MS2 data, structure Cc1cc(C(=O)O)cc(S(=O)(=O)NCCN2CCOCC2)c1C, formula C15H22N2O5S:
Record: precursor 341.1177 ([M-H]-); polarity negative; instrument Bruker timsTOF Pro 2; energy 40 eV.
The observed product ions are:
above 30% of base peak | 193.066
5-30% | 64.970, 175.054, 63.963
below 5% | 184.043
Ion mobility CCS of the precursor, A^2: 180.4
